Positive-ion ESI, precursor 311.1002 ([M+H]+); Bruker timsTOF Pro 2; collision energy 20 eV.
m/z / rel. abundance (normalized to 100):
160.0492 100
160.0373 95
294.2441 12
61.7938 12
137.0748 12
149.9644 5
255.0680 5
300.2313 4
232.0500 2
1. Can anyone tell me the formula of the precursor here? C15H14F3N2O2+
2. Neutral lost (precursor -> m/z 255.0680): F2H4N
3. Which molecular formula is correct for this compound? C15H13F3N2O2
4. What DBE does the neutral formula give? 9
5. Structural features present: amide; methoxy; aniline nitrogen; benzene ring; aryl fluoride
6. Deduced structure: COc1ccc(NC(=O)CNc2c(F)cc(F)cc2F)cc1
